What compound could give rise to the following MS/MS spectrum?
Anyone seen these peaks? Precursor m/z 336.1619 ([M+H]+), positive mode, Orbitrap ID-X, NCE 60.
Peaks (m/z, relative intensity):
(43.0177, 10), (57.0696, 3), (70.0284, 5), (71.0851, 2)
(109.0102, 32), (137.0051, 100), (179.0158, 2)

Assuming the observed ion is [M+H]+, M is 336.1619 - 1.0073 = 335.1546 Da.
Searched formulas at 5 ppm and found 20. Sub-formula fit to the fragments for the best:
C12H26N5O2PS +0.4 ppm, 99%
C11H22FN7O2S +1.9 ppm, 99%
C18H25NO3S -2.7 ppm, 100%
C16H24F3NOS +4.6 ppm, 99%
C11H25N7OS2 -4.7 ppm, 35%
Looks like C18H25NO3S is the answer: fragments fit, -2.7 ppm, RDBE 7.
Product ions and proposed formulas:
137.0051 C7H5OS+, loss of C11H21NO2
109.0102 C6H5S+, loss of C12H21NO3
57.0696 C4H9+, loss of C14H17NO3S; butyl cation
43.0177 C2H3O+, loss of C16H23NO2S
Pieces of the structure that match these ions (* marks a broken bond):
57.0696 *CCCC
Structure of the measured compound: 4-acetyl-1-(2-ethylhexyl)-3-hydroxy-5-(2-thienyl)-1,5-dihydro-2H-pyrrol-2-one, C18H25NO3S, CCCCC(CC)CN1C(=O)C(O)=C(C(C)=O)C1c1cccs1.
